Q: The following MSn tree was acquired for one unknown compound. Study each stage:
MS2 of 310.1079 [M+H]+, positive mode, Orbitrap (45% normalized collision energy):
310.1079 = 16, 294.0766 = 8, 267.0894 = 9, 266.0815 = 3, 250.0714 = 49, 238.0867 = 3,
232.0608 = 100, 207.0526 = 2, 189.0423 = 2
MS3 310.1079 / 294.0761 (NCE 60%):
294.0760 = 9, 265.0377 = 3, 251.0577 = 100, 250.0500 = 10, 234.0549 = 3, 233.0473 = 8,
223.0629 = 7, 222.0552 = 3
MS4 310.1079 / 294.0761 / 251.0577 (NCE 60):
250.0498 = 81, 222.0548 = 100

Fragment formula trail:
C18H16NO4+, minus CH4 gives C17H12NO4+, minus C2H3O gives C15H9NO3+
Question: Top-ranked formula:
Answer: C18H15NO4
Question: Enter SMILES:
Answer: COc1cc(OC)c2c(=O)c(C(=O)c3ccccc3)c[nH]c2c1
